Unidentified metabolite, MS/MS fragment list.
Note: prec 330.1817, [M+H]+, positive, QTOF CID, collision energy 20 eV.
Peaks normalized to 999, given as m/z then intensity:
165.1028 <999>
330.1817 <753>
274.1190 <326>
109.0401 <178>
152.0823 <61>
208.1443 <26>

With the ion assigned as [M+H]+, the free molecule has mass 330.1817 - 1.0073 = 329.1744.
Of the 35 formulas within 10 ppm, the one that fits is C18H23N3O3 (+1.5 ppm, RDBE 9).
Peak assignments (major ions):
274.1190 C14H16N3O3+, loss of C4H8
165.1028 C9H13N2O+, loss of C9H11NO2
152.0823 C7H10N3O+, loss of C11H14O2
109.0401 C5H5N2O+, loss of C13H19NO2
Portions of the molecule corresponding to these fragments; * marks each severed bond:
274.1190 *n1ncc(C(=O)N2CCOc3cc(O)ccc3C2)c1C
165.1028 *C(=O)c1cnn(C(C)CC)c1C
109.0401 *C(=O)c1cnn(*)c1C
Pretty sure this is CCC(C)n1ncc(C(=O)N2CCOc3cc(O)ccc3C2)c1C - formula checks out as C18H23N3O3.
